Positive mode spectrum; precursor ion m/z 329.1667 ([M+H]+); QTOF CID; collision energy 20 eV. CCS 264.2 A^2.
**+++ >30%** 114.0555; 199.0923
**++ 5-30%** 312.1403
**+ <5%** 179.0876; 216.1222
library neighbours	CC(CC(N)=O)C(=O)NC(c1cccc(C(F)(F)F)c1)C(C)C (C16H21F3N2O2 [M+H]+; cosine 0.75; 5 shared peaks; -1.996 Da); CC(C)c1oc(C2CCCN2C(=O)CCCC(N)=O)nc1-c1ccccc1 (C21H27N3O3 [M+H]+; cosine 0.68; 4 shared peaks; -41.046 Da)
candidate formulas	C19H21FN2O2 (+2.2 ppm), C12H29N2O4PS (+2.6 ppm), C12H26F2N4S2 (+8.3 ppm); 42 CHNOPSFCl formulas within 10 ppm
formula	C19H21FN2O2
fragments	312.1403 C19H19FNO2+; 199.0923 C14H12F+; 114.0555 C5H8NO2+
groups	amide, benzene ring, aryl fluoride
smiles	CC(CC(N)=O)C(=O)NC(Cc1ccccc1)c1ccccc1F
